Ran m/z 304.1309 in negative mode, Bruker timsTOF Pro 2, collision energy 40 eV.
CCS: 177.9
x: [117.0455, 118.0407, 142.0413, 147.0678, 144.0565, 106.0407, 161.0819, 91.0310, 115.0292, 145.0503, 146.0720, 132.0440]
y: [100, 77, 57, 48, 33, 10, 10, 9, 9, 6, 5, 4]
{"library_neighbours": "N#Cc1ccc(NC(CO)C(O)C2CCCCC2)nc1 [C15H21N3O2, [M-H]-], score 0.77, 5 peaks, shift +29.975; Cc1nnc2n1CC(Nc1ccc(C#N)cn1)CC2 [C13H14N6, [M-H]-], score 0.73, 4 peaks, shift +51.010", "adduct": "[M-H]-", "neutral_mass": "305.1389", "candidate_formulas": "C16H15N7 (-2.3 ppm), C9H21F2N3O6 (-5.5 ppm), C13H16FN7O (-6.1 ppm); 26 CHNOPSFCl formulas within 10 ppm", "formula": "C16H15N7", "precursor_ion": "C16H14N7-", "fragments": "142.0413 C8H4N3-, 118.0407 C6H4N3-, 117.0455 C7H5N2-", "groups": "nitrile; pyridine; pyrazole", "smiles": "Cc1cc2c(N3CC(Nc4ncccc4C#N)C3)nccn2n1"}
